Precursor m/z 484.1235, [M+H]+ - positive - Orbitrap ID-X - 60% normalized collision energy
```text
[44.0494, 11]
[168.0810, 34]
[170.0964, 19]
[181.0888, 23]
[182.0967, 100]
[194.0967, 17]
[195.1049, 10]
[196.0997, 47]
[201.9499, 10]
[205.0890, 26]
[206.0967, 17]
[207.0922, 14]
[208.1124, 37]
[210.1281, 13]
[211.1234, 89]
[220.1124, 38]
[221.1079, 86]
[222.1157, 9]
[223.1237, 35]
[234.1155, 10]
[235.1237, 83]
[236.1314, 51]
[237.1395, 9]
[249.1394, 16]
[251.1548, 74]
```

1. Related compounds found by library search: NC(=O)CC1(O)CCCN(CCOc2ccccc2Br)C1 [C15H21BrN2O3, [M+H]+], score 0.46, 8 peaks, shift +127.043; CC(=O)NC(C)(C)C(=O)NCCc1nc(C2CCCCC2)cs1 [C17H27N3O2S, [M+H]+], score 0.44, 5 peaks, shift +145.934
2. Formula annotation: C24H26BrN3O3
3. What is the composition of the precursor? C24H27BrN3O3+
4. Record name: nicergoline
5. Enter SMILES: n1cc(Br)cc(C(=O)OCC2CN(C)C3Cc4cn(C)c5cccc(c45)C3(OC)C2)c1
